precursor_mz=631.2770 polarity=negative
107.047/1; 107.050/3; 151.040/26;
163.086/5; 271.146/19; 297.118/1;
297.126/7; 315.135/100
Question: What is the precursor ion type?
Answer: [2M-H]-
Question: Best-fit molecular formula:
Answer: C17H20N2O4
Question: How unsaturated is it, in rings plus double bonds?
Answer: 9
Question: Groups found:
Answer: carboxylic acid, amide, benzene ring
Question: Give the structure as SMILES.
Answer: CC(=O)Nc1cc(NC(=O)C2CC=CCC2C(=O)O)ccc1C
Question: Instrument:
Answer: Bruker timsTOF Pro 2
Question: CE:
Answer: 40 eV
Question: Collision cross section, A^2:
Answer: 234.2
